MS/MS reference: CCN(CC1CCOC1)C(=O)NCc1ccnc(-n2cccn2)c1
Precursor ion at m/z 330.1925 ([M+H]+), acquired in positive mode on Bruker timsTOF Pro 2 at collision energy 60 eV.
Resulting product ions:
117.0576 75
130.0658 71
131.0612 77 C8H7N2+
131.0727 48
133.0400 81 C7H5N2O+
137.0718 74 C7H9N2O+
159.0794 100
201.0779 95 C10H9N4O+
CCS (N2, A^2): 175.1
